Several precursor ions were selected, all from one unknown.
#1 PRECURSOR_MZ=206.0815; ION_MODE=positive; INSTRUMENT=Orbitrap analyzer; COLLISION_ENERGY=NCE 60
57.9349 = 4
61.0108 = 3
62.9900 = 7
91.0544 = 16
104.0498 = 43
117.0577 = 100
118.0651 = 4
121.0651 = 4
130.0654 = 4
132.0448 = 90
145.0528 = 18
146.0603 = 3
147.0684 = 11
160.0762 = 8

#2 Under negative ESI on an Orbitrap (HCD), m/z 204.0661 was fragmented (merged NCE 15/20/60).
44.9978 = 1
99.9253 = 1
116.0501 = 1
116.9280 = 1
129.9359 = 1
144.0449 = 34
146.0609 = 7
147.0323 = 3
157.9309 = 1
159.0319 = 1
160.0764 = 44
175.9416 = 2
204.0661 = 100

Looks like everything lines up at 205.0742 from 206.0815 as [M+H]+, 205.0734 from 204.0661 as [M-H]- neutral.
- Formula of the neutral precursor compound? C11H11NO3
- Give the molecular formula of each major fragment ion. from the [M-H]- precursor, 160.0764 C10H10NO-; 146.0609 C9H8NO-; 144.0449 C9H6NO-
- Which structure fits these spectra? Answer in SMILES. COc1ccc2c(ccn2CC(=O)O)c1
- Which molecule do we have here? (5-methoxy-1H-indol-1-yl)acetic acid
